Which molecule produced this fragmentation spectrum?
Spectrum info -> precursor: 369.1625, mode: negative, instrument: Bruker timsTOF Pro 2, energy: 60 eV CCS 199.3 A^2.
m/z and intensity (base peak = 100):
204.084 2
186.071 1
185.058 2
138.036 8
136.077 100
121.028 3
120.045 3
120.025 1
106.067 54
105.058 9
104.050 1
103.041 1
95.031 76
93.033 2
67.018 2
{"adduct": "[M-H]-", "formula": "C21H23FN2O3", "smiles": "COCc1cccc(NC(=O)C2CCN(C(=O)c3ccc(F)cc3)CC2)c1"}
